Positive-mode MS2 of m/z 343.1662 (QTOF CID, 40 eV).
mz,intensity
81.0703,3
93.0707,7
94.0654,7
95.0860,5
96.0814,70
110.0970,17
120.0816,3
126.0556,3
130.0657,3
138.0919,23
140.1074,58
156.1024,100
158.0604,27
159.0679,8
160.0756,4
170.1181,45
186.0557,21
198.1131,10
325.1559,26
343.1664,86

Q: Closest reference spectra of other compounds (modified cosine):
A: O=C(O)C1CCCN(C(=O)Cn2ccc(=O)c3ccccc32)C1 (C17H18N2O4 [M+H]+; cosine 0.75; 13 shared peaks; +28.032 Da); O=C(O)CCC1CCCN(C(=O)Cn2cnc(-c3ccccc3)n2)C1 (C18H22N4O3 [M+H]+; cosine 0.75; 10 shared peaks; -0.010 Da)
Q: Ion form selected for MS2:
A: [M+H]+
Q: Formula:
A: C19H22N2O4
Q: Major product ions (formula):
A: 325.1559 C19H21N2O3+, 186.0557 C11H8NO2+, 170.1181 C9H16NO2+, 158.0604 C10H8NO+, 156.1024 C8H14NO2+, 140.1074 C8H14NO+, 138.0919 C8H12NO+, 96.0814 C6H10N+
Q: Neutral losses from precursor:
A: H2O (water) to 325.1559
Q: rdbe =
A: 10
Q: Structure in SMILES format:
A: O=c1ccn(CC(=O)N2CCCC(CC(=O)O)CC2)c2ccccc12
